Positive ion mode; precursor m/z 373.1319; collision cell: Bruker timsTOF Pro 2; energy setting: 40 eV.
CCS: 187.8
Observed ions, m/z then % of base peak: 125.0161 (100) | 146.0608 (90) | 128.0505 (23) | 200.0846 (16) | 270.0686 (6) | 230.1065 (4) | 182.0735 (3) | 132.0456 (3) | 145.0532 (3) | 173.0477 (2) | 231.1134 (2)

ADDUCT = [M+H]+
NEUTRAL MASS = 372.1241
PRECURSOR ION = C20H22ClN2O3+
FRAGMENTS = 146.0608 C9H8NO+; 128.0505 C9H6N+; 125.0161 C7H6Cl+
DIAGNOSTIC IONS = 125.0161 = chlorobenzyl
FORMULA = C20H21ClN2O3
RDBE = 11
GROUPS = amide; lactam; alcohol; benzene ring; aryl chloride
NAME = N-[(3-chlorophenyl)methyl]-N-(3-hydroxypropyl)-2-(2-oxo-2,3-dihydro-1H-indol-3-yl)acetamide
SMILES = O=C1Nc2ccccc2C1CC(=O)N(CCCO)Cc1cccc(Cl)c1
